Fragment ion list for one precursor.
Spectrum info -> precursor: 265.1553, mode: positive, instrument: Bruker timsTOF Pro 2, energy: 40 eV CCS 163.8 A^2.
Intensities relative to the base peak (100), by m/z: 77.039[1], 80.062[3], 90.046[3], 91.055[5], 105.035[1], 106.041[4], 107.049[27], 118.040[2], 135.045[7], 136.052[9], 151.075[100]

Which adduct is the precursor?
[M+H]+
Predicted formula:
C14H20N2O3
Can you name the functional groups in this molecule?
methoxy, urea, benzene ring
Connectivity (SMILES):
COc1ccc(CNC(=O)NCC2CC2)cc1OC
